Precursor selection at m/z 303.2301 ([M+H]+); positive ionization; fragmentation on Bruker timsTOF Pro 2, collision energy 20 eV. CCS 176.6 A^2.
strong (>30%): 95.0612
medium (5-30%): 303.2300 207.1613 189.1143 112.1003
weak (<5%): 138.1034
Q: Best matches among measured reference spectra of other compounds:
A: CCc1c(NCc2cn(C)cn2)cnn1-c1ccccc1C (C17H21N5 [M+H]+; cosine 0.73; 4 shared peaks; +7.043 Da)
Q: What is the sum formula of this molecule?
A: C16H26N6
Q: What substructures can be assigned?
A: tertiary amine; piperazine; pyrazole
Q: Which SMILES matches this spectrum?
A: CC1CN(Cc2ccnn2C)CC(C)N1Cc1ccnn1C
